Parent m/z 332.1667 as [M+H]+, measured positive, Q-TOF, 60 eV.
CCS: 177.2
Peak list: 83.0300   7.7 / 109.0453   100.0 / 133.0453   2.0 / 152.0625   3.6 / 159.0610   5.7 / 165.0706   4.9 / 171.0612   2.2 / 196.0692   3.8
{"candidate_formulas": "C16H23F2NO4 (-0.3 ppm), C11H24ClF2N5O2 (+2.3 ppm), C19H22FNO3 (+3.2 ppm), C19H25NO2S (-3.6 ppm), C17H19F2N5 (-4.3 ppm); 39 CHNOPSFCl formulas within 10 ppm", "formula": "C19H22FNO3", "diagnostic_ions": "109.0453 = fluorobenzyl", "groups": "carboxylic acid; secondary amine; benzene ring; aryl fluoride", "smiles": "c1(CNC(C(=O)O)C(C)C)cccc(OCc2ccccc2F)c1"}
